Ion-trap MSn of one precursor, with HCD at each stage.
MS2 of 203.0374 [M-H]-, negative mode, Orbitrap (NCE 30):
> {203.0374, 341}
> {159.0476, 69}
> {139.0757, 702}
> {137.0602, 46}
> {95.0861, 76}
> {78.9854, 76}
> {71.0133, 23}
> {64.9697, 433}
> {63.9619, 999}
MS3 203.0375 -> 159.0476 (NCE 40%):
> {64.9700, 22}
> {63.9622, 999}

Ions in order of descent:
C8H11O4S- -(CO2)-> C7H11O2S-
1. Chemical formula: C8H12O4S
2. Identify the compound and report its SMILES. C1C(C(=O)O)C12CCS(=O)(=O)CC2
